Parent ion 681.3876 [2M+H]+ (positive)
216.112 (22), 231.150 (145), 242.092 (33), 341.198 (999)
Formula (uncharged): C19H24N4O2
Assign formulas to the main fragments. 341.198 C19H25N4O2+, 242.092 C13H12N3O2+, 231.150 C14H19N2O+
Functional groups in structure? amide, aniline nitrogen, benzene ring
Candidate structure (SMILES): N(C(=O)c1ccc(NCc2noc(C3CC3)n2)cc1)C1CCCCC1
Which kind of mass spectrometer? Bruker timsTOF Pro 2
Collision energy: 40 eV
Collision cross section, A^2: 270.8
